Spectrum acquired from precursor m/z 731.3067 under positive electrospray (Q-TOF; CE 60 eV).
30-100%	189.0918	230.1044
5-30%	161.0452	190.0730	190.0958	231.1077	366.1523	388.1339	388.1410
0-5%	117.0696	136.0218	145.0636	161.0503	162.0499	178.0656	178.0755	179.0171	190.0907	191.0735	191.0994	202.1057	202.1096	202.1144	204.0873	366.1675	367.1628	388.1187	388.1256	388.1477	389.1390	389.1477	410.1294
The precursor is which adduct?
[2M+H]+
What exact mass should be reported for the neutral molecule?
365.1488
MolecularFormula:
C19H19N5O3
Top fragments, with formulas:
230.1044 C11H12N5O+; 202.1096 C10H12N5+; 190.0730 C8H8N5O+; 189.0918 C12H13O2+; 161.0452 C7H5N4O+
Determine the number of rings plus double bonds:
13
Identify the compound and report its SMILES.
Cc1ccnc2nc(C(=O)N3CCCC3c3ccc4c(c3)OCCO4)nn12
